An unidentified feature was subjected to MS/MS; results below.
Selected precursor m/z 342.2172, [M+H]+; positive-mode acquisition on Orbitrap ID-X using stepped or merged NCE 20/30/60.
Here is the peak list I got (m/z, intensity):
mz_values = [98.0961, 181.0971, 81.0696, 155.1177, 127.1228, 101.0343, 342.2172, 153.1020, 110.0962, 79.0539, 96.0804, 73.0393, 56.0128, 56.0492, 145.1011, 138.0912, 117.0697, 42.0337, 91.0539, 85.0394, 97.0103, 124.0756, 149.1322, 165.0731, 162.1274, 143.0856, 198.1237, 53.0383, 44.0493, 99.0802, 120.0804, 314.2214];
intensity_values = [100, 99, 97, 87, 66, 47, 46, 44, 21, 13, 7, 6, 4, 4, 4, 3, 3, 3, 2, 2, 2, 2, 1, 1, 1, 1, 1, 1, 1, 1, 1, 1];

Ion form [M+H]+; neutral M computed as 342.2172 - 1.0073 = 341.2099.
5 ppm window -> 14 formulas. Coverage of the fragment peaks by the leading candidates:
C20H27N3O2 -1.2 ppm, 99%
C13H24FN9O +3.3 ppm, 76%
C17H28FN3O3 -4.5 ppm, 99%
Tied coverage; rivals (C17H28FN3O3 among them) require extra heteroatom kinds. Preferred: C20H27N3O2, -1.2 ppm, RDBE 9.
Sub-formulas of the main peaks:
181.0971 C9H13N2O2+, loss of C11H15N
155.1177 C8H15N2O+, loss of C12H13NO
153.1020 C8H13N2O+, loss of C12H15NO
127.1228 C7H15N2+, loss of C13H13NO2
110.0962 C7H12N+, loss of C13H16N2O2
101.0343 C3H5N2O2+, loss of C17H23N
98.0961 C6H12N+, loss of C14H16N2O2
81.0696 C6H9+, loss of C14H19N3O2
79.0539 C6H7+, loss of C14H21N3O2
On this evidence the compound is N-[(2-methyl-2,3-dihydro-1H-inden-2-yl)methyl]-3-oxo-decahydroquinoxaline-1-carboxamide (C20H27N3O2), SMILES c1cccc2c1CC(C)(CNC(=O)N1CC(=O)NC3CCCCC31)C2.
